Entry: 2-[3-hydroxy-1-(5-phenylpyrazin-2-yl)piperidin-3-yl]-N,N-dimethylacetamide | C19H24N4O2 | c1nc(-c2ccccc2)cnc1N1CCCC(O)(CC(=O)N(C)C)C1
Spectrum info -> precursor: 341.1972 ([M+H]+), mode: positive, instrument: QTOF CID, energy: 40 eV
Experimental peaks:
<72.044, 4>
<140.107, 3>
<184.088, 15>
<250.135, 100>
<254.129, 3>
<278.129, 5>
Collision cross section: 184.1
